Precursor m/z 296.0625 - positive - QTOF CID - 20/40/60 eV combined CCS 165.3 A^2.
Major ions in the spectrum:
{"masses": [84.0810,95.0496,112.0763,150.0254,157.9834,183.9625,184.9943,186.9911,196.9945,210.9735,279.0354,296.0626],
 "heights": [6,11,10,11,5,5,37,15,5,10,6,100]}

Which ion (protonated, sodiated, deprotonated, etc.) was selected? [M+H]+. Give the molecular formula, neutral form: C13H14ClN3OS. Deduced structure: O=C1CCCC(CNc2nc3cc(Cl)ccc3s2)N1.
